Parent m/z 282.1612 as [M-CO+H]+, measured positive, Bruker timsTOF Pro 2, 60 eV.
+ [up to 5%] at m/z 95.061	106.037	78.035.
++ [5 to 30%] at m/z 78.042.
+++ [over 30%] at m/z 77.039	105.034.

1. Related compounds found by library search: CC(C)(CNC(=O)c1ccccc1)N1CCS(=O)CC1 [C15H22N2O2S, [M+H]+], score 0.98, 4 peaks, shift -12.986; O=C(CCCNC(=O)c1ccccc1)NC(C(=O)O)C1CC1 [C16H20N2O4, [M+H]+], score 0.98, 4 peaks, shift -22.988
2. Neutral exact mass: 309.1477
3. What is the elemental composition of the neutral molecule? C18H19N3O2
4. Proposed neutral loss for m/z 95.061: C12H13NO
5. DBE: 11
6. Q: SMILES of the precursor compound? O=C1CCC(C(=O)NCc2ccc(-c3cccnc3)cc2)CN1
